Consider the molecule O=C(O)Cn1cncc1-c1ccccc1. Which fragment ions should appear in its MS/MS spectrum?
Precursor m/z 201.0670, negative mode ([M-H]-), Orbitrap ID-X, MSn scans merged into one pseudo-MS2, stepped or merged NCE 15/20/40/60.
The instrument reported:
dominant [>30%]:
143.0611 / 155.0611
intermediate [5-30%]:
101.0395 / 116.0504 / 146.0609 / 157.0767 / 201.0661
minor [<5%]:
65.0143
